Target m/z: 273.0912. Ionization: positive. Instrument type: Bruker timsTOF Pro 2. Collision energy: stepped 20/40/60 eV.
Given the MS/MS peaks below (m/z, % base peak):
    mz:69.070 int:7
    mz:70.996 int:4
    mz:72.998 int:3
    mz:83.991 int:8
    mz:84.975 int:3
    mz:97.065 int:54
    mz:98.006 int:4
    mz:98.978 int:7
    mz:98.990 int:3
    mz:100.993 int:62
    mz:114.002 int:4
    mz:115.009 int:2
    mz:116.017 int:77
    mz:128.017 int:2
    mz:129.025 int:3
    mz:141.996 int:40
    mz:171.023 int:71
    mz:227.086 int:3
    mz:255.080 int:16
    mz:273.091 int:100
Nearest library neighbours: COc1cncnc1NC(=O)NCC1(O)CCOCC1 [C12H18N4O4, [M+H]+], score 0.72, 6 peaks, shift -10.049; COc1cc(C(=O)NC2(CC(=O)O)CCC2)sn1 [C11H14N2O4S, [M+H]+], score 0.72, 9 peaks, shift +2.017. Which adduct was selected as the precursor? [M+H]+. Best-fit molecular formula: C11H16N2O4S. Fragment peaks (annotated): 171.023 C6H7N2O2S+; 116.017 C4H6NOS+; 100.993 C3H3NOS+. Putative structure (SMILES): CCCC(CNC(=O)c1cc(OC)ns1)C(=O)O.
